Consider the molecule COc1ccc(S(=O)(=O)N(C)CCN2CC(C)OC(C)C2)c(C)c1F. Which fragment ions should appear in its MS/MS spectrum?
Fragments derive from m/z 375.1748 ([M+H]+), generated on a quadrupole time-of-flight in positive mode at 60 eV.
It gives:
s (>30%)	84.082 [C5H10N+] 109.045 [C7H6F+] 128.107 [C7H14NO+] 139.056 [C8H8FO+] 155.051
m (5-30%)	70.066 [C4H8N+] 77.039 83.030 91.055 [C7H7+] 96.037 [C6H5F+] 96.081 [C6H10N+] 98.097 [C6H12N+] 105.034 [C7H5O+] 110.097 [C7H12N+] 124.032 [C7H5FO+] 124.113 [C8H14N+] 142.123 [C8H16NO+] 143.120 [C7H15N2O+]
CCS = 185.1
